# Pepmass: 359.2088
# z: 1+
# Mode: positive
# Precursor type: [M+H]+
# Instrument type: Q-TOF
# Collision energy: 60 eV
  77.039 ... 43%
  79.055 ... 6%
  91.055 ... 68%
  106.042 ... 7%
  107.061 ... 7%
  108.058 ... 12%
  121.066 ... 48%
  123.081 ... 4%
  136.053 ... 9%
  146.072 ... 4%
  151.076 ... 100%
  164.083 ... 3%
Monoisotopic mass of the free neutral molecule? 358.2005. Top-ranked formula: C19H26N4O3. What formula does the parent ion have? C19H27N4O3+. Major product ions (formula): 151.076 C9H11O2+; 136.053 C6H6N3O+; 121.066 C8H9O+; 108.058 C5H6N3+; 107.061 C6H7N2+; 91.055 C7H7+; 79.055 C6H7+; 77.039 C6H5+. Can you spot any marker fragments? 91.055 = benzyl/tropylium; 77.039 = phenyl. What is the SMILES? COc1cc(CN2CCC(Nc3cc(C)nc(CO)n3)C2)cc(OC)c1.
